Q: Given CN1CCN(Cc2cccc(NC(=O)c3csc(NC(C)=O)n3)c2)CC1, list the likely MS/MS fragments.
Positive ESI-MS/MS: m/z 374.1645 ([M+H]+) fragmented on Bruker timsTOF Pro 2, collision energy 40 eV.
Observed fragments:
Ion m/z: 232.0546 205.0434 173.0713 99.0923 190.0278 189.0486 274.0655 162.0378
abundance: 999 241 65 59 44 33 25 25
ann: [C11H10N3OS+] [C10H9N2OS+] [C10H9N2O+] [C5H11N2+] - [C10H9N2S+] [C13H12N3O2S+] -
